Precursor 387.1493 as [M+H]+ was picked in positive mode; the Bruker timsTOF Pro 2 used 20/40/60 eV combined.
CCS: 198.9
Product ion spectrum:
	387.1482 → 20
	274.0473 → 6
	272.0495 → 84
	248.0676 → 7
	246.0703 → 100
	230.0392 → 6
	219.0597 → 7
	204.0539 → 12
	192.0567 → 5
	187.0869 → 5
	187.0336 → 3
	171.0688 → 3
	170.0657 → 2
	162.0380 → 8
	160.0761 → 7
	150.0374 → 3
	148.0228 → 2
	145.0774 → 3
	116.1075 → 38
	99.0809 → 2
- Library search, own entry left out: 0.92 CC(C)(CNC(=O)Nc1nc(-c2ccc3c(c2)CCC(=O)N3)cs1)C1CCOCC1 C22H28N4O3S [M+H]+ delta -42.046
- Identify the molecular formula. C19H22N4O3S
- 2D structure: CC(NC(=O)Nc1nc(-c2ccc3c(c2)CCC(=O)N3)cs1)C1CCOC1
- Library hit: 3-[4-(2-oxo-1,2,3,4-tetrahydroquinolin-6-yl)-1,3-thiazol-2-yl]-1-[1-(oxolan-3-yl)ethyl]urea
